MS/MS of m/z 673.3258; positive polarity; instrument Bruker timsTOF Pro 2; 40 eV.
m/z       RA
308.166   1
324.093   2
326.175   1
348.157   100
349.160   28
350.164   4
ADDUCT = [2M+Na]+
FORMULA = C20H23NO3
FRAGMENTS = 348.157 C20H23NNaO3+
SMILES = COc1ccc2cccc(CC(=O)N3CCC(O)(C4CC4)C3)c2c1
